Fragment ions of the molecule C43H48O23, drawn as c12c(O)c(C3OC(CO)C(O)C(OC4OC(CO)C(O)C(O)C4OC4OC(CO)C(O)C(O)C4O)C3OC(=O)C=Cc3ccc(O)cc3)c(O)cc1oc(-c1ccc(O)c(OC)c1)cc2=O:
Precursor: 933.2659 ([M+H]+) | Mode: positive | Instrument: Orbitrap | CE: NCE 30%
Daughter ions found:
> mass:119.049 ab:6
> mass:147.044 ab:100
> mass:291.087 ab:12
> mass:343.082 ab:16
> mass:367.082 ab:7
> mass:475.124 ab:9
> mass:505.135 ab:19
> mass:529.135 ab:8
